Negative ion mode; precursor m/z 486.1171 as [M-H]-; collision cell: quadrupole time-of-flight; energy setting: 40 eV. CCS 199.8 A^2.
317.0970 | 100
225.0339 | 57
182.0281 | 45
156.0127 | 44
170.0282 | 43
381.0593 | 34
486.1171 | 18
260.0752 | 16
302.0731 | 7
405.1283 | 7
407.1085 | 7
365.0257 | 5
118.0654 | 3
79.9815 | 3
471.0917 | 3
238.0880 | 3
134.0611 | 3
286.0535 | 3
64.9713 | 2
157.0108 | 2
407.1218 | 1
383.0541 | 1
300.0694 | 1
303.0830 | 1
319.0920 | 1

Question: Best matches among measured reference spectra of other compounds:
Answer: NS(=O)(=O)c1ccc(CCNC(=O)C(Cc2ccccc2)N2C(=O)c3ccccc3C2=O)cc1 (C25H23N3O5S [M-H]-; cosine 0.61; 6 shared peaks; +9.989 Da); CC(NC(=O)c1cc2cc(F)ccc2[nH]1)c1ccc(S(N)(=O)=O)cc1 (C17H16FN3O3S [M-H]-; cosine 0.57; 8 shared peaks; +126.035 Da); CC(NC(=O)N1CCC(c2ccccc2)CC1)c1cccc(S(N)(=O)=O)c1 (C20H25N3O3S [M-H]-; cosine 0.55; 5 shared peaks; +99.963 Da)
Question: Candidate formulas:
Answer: C14H25F4N3O9S (-0.8 ppm), C20H27Cl2F4N3S (+1.0 ppm), C23H25N3O5S2 (+1.7 ppm); 386 CHNOPSFCl formulas within 10 ppm
Question: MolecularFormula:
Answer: C23H25N3O5S2
Question: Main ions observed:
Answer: 317.0970 C16H17N2O3S-, 225.0339 C9H9N2O3S-, 182.0281 C8H8NO2S-, 170.0282 C7H8NO2S-, 156.0127 C6H6NO2S-
Question: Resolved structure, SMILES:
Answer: Cc1ccc(S(=O)(=O)NCc2ccccc2)cc1C(=O)NC(C)c1ccc(S(N)(=O)=O)cc1
Question: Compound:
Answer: 5-(benzylsulfamoyl)-2-methyl-N-[1-(4-sulfamoylphenyl)ethyl]benzamide
